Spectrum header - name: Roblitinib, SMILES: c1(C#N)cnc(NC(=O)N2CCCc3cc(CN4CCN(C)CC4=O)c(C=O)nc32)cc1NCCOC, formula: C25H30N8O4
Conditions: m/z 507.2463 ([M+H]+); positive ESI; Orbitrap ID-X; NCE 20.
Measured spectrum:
175.0867/1.00(C10H11N2O+) 219.0882/0.26(C10H11N4O2+) 289.1670/0.76(C15H21N4O2+) 507.2476/0.06(C25H31N8O4+)
